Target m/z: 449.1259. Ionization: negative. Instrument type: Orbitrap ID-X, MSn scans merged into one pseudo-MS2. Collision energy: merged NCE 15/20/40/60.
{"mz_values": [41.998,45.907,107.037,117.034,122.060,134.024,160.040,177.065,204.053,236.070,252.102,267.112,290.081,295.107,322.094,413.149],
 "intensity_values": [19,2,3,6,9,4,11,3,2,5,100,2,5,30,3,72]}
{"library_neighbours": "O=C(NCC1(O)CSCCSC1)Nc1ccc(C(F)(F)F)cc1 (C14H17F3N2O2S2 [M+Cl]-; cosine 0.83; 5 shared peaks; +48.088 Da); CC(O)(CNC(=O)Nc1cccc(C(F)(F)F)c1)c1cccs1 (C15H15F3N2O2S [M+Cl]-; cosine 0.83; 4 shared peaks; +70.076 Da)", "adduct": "[M+Cl]-", "neutral_mass": "414.1580", "formula": "C25H22N2O4", "name": "EiM08-08779", "smiles": "COc1cccc(NC(=O)C(Cc2ccccc2)NC(=O)c2cc3ccccc3o2)c1"}
